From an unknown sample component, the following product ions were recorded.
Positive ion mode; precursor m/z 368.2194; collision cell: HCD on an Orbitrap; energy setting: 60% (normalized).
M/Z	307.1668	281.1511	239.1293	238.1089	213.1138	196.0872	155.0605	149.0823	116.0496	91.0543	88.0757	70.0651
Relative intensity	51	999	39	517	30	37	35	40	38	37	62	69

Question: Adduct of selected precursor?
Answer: [M+H]+
Question: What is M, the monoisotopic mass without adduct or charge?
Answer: 367.2121
Question: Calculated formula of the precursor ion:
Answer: C19H26N7O+
Question: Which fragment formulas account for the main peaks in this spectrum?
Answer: 307.1668 C17H19N6+; 281.1511 C15H17N6+; 238.1089 C13H12N5+; 91.0543 C7H7+; 88.0757 C4H10NO+; 70.0651 C4H8N+
Question: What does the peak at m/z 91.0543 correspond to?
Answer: C7H7+
Question: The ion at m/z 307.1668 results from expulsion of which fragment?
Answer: C2H7NO
Question: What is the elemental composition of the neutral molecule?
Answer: C19H25N7O
Question: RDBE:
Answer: 11
Question: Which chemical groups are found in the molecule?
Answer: alcohol, tertiary amine, aniline nitrogen, benzene ring, piperazine, pyrazole, pyrimidine
Question: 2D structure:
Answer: Cn1ncc2c(Nc3ccccc3C)nc(N3CCN(CCO)CC3)nc21
